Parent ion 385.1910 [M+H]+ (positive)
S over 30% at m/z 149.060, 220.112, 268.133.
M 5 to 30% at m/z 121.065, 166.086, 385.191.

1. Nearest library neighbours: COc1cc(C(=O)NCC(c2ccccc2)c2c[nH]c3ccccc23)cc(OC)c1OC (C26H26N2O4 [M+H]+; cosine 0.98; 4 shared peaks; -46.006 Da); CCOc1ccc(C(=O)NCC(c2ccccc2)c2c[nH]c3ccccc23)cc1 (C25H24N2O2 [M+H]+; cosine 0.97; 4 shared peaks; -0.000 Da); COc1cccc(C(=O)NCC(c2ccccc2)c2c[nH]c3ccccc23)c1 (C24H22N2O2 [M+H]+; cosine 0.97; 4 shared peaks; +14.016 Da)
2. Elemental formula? C25H24N2O2
3. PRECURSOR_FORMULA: C25H25N2O2+
4. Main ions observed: 268.133 C17H18NO2+; 220.112 C16H14N+; 166.086 C9H12NO2+; 149.060 C9H9O2+; 121.065 C8H9O+
5. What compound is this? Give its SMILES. N(CC(c1ccccc1)c1c[nH]c2ccccc12)C(=O)c1ccccc1OCC
6. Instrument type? Orbitrap ID-X
7. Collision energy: NCE 20
